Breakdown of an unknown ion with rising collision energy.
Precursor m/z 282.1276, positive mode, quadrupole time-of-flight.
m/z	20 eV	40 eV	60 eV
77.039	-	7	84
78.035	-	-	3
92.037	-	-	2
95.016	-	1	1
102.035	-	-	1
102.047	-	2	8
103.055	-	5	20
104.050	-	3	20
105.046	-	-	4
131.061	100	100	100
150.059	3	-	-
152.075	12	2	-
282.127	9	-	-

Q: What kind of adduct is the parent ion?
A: [M+H]+
Q: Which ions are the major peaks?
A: 152.075 C5H14NO2S+; 131.061 C8H7N2+; 77.039 C6H5+
Q: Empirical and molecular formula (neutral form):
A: C13H19N3O2S
Q: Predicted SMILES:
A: CCN(CCS(C)(=O)=O)Cc1ccc2cn[nH]c2c1
